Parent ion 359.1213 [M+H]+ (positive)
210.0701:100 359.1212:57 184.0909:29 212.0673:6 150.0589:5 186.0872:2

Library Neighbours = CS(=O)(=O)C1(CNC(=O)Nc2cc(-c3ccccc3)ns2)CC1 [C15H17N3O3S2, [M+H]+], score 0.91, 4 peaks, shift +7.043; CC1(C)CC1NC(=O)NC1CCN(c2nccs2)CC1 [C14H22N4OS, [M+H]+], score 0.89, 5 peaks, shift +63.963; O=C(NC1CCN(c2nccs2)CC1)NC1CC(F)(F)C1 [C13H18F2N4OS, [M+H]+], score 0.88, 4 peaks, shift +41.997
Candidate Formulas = C14H14N8O4 (+0.6 ppm), C14H20ClFN6S (-0.7 ppm), C14H22N4O3S2 (+1.9 ppm), C20H23O2PS (-4.5 ppm), C17H24FO3PS (-7.7 ppm); 101 CHNOPSFCl formulas within 10 ppm
Formula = C14H22N4O3S2
Smiles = O=C(Nc1nnc(C2CCCCC2)s1)NC1CCS(=O)(=O)CC1
Instrument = Bruker timsTOF Pro 2
Collision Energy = 20 eV
Ccs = 192.0
